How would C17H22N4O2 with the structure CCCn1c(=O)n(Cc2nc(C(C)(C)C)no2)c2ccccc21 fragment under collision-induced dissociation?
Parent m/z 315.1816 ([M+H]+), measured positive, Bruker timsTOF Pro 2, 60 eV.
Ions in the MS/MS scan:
#m/z (Th)  int  Annotation
119.061  100.0  C7H7N2+
147.056  26.0  C8H7N2O+
135.056  16.6  C7H7N2O+
92.050  11.3
189.103  5.2  C11H13N2O+
107.061  4.9  C6H7N2+
CCS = 177.0
